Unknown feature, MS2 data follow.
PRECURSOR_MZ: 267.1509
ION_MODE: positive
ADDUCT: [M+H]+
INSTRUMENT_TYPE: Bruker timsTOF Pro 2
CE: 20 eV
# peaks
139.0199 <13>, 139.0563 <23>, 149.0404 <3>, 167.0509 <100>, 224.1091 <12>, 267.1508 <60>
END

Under [M+H]+, neutral M equals 267.1509 - 1.0073 = 266.1436 Da.
Mass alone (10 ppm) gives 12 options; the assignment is C14H19FN2O2, error +2.1 ppm, RDBE 6.
Taking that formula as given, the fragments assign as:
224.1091 C12H15FNO2+, loss of C2H5N
167.0509 C9H8FO2+, loss of C5H12N2
139.0563 C8H8FO+, loss of C6H12N2O
139.0199 C7H4FO2+, loss of C7H16N2
Cleavage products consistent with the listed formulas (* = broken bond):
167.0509 *C(=O)c1cccc(F)c1OCC
139.0563 *c1cccc(F)c1OCC
139.0199 *Oc1c(F)cccc1C(*)=O
Identified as CCOc1c(F)cccc1C(=O)N1CCCNCC1 (molecular formula C14H19FN2O2).
